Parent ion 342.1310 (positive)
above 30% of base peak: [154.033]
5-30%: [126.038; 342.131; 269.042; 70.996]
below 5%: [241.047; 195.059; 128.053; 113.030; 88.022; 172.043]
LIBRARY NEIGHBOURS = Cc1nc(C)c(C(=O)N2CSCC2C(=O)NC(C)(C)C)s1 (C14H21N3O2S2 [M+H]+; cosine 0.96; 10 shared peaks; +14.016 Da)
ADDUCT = [M+H]+
CANDIDATE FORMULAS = C11H20FN3O8 (+0.8 ppm), C15H23N3O2S2 (+1.6 ppm), C10H15F4N7O2 (+4.1 ppm), C13H22F2NO5P (+9.8 ppm); 61 CHNOPSFCl formulas within 10 ppm
FORMULA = C15H23N3O2S2
FRAGMENTS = 269.042 C11H13N2O2S2+, 241.047 C10H13N2OS2+, 154.033 C7H8NOS+, 126.038 C6H8NS+, 70.996 C3H3S+
NAME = N-(butan-2-yl)-3-(2-ethyl-4-methyl-1,3-thiazole-5-carbonyl)-1,3-thiazolidine-4-carboxamide
SMILES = CCc1nc(C)c(C(=O)N2CSCC2C(=O)NC(C)CC)s1
INSTRUMENT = Bruker timsTOF Pro 2
COLLISION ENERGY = 20/40/60 eV combined
CCS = 182.2
